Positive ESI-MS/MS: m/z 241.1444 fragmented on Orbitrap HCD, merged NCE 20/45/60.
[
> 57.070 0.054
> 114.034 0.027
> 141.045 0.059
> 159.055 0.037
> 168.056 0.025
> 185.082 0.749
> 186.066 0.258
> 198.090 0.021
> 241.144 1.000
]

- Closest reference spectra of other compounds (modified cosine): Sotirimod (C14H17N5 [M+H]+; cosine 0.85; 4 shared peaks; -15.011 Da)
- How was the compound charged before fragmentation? [M+H]+
- Mass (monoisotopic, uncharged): 240.1375
- Which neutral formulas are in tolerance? C10H21FO5 (-0.7 ppm), C6H20N6O2S (+1.2 ppm), C14H16N4 (-1.6 ppm), C13H20O4 (+4.0 ppm); 5 CHNOPSFCl formulas within 5 ppm
- From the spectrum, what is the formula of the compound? C14H16N4
- State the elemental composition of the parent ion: C14H17N4+
- Which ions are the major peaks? 185.082 C10H9N4+, 57.070 C4H9+
- Which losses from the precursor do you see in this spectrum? C4H8 (butene) to 185.082
- What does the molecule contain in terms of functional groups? benzene ring, pyridine, imidazole
- Proposed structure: CC(C)Cn1cnc2c(N)nc3ccccc3c21
- Compound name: Imiquimod
